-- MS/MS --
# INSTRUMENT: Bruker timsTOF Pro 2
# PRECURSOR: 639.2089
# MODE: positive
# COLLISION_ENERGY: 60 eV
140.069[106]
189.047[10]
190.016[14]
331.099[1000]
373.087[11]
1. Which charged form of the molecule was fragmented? [2M+Na]+
2. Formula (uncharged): C11H15F3N4O3
3. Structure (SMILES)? O=C(Nc1ccn(CC(F)(F)F)n1)NC1(CO)CCOC1
